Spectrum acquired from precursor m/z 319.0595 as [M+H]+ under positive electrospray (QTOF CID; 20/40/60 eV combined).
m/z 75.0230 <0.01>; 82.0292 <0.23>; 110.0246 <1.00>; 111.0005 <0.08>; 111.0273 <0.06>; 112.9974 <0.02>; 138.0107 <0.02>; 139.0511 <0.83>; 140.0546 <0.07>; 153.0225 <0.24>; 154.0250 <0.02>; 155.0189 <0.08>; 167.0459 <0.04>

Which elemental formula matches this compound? C14H11ClN4O3. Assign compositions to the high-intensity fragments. 153.0225 C7H6ClN2+, 139.0511 C6H7N2O2+, 110.0246 C5H4NO2+. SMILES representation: Cc1cc(C(=O)NCc2nc(-c3ccc(Cl)cc3)no2)on1. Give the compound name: N-{[3-(4-chlorophenyl)-1,2,4-oxadiazol-5-yl]methyl}-3-methyl-1,2-oxazole-5-carboxamide.
